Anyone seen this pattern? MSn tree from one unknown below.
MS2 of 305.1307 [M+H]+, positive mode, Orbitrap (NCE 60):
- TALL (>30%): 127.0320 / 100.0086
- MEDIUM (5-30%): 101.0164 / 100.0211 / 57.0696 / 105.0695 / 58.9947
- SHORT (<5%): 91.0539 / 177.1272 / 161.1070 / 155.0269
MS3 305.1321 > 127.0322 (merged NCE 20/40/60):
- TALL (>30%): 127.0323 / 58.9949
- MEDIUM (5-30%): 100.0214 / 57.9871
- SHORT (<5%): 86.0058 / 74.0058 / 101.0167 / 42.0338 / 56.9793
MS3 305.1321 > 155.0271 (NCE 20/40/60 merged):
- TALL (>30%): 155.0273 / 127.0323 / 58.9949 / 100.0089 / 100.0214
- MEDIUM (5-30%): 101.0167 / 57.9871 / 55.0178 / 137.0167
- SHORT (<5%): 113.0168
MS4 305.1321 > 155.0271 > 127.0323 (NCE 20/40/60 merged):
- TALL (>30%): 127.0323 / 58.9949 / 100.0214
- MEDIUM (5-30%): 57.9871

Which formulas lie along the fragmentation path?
C16H21N2O2S+ -(C11H14O2)-> C5H7N2S+
C16H21N2O2S+ -(C10H14O)-> C6H7N2OS+ -(CO)-> C5H7N2S+
Composition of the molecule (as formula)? C16H20N2O2S
Inferred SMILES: CC(Oc1ccc(C(C)(C)C)cc1)C(=O)Nc1nccs1
Putative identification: 2-(4-tert-butylphenoxy)-N-(1,3-thiazol-2-yl)propanamide
